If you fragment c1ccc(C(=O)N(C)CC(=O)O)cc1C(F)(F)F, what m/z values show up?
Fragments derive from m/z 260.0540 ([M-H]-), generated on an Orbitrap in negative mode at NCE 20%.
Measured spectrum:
176.0510, 100 (C10H7FNO-)
196.0572, 77 (C10H8F2NO-)
260.0533, 48 (C11H9F3NO3-)
216.0634, 14 (C10H9F3NO-)
174.0554, 14 (C10H8NO2-)
145.0264, 10 (C7H4F3-)
156.0450, 4 (C10H6NO-)
220.0409, 2 (C11H7FNO3-)
